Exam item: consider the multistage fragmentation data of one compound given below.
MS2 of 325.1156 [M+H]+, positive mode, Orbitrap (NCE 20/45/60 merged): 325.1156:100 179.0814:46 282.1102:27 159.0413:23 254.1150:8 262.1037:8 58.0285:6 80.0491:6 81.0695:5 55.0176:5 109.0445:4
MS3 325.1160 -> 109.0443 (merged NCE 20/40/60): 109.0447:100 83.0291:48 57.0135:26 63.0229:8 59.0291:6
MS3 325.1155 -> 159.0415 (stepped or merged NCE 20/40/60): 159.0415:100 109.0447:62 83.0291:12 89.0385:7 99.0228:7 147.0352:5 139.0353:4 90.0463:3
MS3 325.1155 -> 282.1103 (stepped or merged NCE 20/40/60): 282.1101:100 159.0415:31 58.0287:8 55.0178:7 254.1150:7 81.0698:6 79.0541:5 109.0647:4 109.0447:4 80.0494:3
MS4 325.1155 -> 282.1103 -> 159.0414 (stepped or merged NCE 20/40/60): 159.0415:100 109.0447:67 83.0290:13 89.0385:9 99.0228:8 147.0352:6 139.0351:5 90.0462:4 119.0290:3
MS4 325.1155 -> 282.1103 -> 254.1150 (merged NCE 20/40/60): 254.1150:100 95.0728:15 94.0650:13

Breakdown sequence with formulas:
C16H16F3N2O2+ -(C9H10F2N2O2)-> C7H6F+
C16H16F3N2O2+ -(C8H10N2O2)-> C8H6F3+
C16H16F3N2O2+ -(CHNO)-> C15H15F3NO+ -(C7H9NO)-> C8H6F3+
C16H16F3N2O2+ -(CHNO)-> C15H15F3NO+ -(CO)-> C14H15F3N+
State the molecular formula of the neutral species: C16H15F3N2O2. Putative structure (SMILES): CN1C(=O)NC(c2cccc(C(F)(F)F)c2)C2=C1CCCC2=O.
